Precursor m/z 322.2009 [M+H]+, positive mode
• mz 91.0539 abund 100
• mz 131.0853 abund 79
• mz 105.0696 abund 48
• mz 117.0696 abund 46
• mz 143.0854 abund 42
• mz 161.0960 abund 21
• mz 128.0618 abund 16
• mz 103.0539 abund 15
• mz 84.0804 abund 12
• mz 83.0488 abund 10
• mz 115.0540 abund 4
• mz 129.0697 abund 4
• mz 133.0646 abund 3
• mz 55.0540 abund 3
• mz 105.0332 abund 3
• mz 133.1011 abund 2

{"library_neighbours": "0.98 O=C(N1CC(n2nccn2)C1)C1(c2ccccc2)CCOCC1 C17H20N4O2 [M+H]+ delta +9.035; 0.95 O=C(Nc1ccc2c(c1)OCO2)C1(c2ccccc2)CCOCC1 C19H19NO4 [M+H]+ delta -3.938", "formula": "C18H27NO4", "groups": "amide, alcohol, methoxy, benzene ring", "smiles": "COCCC(C)(O)CNC(=O)C1(c2ccccc2)CCOCC1", "instrument": "Orbitrap ID-X", "collision_energy": "NCE 60"}
